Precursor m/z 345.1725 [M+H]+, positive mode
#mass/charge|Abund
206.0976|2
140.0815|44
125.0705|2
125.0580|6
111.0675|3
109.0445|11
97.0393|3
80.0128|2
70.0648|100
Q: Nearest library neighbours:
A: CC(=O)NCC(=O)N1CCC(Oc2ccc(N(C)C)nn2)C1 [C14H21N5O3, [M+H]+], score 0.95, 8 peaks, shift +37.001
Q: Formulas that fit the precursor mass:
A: C18H21FN4O2 (+1.1 ppm), C13H24F4N4S (-1.6 ppm), C13H22ClFN8 (+3.6 ppm), C14H29FO6S (-4.8 ppm), C13H21F5N4O (+4.9 ppm); 26 CHNOPSFCl formulas within 5 ppm
Q: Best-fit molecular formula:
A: C18H21FN4O2
Q: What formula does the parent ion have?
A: C18H22FN4O2+
Q: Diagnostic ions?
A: 109.0445 = fluorobenzyl; 70.0648 = pyrrolinium (proline/pyrrolidine immonium)
Q: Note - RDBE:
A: 10
Q: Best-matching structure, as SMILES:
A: CN(C)c1ccc(OC2CCN(C(=O)Cc3ccc(F)cc3)C2)nn1
Q: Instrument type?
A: Orbitrap ID-X
Q: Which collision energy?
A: 60% (normalized)
